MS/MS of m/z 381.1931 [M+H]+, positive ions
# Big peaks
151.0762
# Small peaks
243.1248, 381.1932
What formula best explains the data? C21H24N4O3. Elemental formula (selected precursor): C21H25N4O3+. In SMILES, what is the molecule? COc1ccc(Cn2ncc(C)c2NC(=O)c2cccn2C2CC2)cc1OC. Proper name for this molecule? 1-cyclopropyl-N-{1-[(3,4-dimethoxyphenyl)methyl]-4-methyl-1H-pyrazol-5-yl}-1H-pyrrole-2-carboxamide. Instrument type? Bruker timsTOF Pro 2. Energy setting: 20 eV. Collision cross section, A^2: 200.1.
